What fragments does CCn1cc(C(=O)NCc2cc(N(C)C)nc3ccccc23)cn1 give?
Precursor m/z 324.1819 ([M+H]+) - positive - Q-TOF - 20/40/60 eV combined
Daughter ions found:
strong (>30%): 324.1827 [C18H22N5O+]
medium (5-30%): 95.0243 [C4H3N2O+] 123.0557 [C6H7N2O+] 130.0657 [C9H8N+] 142.0657 [C10H8N+] 156.0787 170.0845 [C11H10N2+] 173.1077 [C11H13N2+] 185.1067 [C12H13N2+] 200.1190 [C12H14N3+] 201.1263
weak (<5%): 115.0545 129.0647 144.0804 [C10H10N+]
CCS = 184.3
